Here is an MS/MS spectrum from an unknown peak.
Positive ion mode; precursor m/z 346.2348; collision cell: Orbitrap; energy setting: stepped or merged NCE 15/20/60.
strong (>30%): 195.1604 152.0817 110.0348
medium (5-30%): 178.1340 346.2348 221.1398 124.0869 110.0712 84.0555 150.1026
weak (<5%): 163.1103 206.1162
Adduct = [M+H]+
Formula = C17H27N7O
Smiles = CCCn1nccc1NC(=O)NC1CCCN(c2cc(C)nn2C)C1
